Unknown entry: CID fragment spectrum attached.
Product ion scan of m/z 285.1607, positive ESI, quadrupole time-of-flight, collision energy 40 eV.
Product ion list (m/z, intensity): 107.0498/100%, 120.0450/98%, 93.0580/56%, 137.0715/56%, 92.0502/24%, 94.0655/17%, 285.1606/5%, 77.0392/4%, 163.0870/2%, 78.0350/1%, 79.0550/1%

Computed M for [M+H]+: 285.1607 - 1.0073 = 284.1534
Mass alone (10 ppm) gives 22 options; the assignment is C17H20N2O2, error +3.3 ppm, RDBE 9.
What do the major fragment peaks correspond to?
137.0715 C7H9N2O+, loss of C10H12O
120.0450 C7H6NO+, loss of C10H15NO
107.0498 C7H7O+, loss of C10H14N2O; hydroxybenzyl
94.0655 C6H8N+, loss of C11H13NO2
93.0580 C6H7N+, loss of C11H14NO2
92.0502 C6H6N+, loss of C11H15NO2
77.0392 C6H5+, loss of C11H16N2O2; phenyl
Structural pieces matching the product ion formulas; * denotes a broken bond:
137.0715 *NC(=O)Cc1cccnc1
120.0450 *C(=O)Cc1cccnc1
107.0498 *Cc1ccc(O)cc1
94.0655 *Cc1cccnc1
The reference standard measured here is N-[4-(4-hydroxyphenyl)butan-2-yl]-2-(pyridin-3-yl)acetamide, C17H20N2O2, CC(CCc1ccc(O)cc1)NC(=O)Cc1cccnc1.
